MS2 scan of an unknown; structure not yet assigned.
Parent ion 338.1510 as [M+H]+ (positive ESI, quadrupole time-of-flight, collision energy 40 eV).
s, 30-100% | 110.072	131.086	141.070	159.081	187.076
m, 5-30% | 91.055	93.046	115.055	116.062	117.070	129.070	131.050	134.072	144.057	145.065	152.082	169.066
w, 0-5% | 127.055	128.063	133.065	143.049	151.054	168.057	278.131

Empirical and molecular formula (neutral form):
C19H19N3O3
Structure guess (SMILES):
CC(=O)Nc1cccnc1NC(=O)C1CC12CCOc1ccccc12
